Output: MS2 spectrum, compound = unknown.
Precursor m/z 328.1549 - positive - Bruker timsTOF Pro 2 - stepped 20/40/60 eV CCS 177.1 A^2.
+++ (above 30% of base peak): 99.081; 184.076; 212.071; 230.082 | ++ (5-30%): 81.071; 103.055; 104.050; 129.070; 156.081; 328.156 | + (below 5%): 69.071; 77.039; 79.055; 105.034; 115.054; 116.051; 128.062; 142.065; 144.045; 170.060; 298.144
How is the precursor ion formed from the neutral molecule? [M+H]+. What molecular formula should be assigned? C19H21NO4. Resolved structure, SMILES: CC(OC(=O)c1nc(-c2ccccc2)oc1C1CC1)C1CCOC1. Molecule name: 1-(oxolan-3-yl)ethyl 5-cyclopropyl-2-phenyl-1,3-oxazole-4-carboxylate.
